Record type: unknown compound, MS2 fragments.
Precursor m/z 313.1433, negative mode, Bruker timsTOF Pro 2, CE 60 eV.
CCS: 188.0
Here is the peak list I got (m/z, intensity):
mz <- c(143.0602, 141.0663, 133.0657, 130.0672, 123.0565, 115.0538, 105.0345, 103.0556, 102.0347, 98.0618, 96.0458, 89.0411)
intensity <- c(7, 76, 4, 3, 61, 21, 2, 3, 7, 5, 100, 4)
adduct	[M-H]-
formula	C15H18N6O2
groups	amide, lactam, benzene ring
smiles	O=C(NC(C)c1ccc(-c2nn[nH]n2)cc1)C1CCCC(=O)N1
name	6-oxo-N-{1-[4-(2H-1,2,3,4-tetrazol-5-yl)phenyl]ethyl}piperidine-2-carboxamide
